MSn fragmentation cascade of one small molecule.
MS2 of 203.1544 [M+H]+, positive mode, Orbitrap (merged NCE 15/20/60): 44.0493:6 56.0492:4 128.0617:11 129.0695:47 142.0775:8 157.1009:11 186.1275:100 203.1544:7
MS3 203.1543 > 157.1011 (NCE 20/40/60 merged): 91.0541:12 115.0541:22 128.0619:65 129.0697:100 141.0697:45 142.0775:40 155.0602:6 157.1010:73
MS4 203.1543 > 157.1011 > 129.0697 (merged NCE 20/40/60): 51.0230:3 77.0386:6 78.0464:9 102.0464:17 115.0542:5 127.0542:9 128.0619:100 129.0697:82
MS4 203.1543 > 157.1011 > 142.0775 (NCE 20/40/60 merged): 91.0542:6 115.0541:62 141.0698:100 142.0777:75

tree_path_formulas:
C13H19N2+ -(CH6N2)-> C12H13+ -(C2H4)-> C10H9+
C13H19N2+ -(CH6N2)-> C12H13+ -(CH3)-> C11H10+
{"formula": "C13H18N2", "smiles": "c1ccc2c(c1)C(N)C1(CCNCC1)C2"}
